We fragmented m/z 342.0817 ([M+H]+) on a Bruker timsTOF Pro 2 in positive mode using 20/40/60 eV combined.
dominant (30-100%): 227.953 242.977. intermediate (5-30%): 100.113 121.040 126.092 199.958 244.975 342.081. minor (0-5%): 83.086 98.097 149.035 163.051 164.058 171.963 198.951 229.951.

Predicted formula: C14H20BrN3O2. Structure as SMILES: CCC1CCCN1C(=O)Nc1cnc(OC)c(Br)c1C.
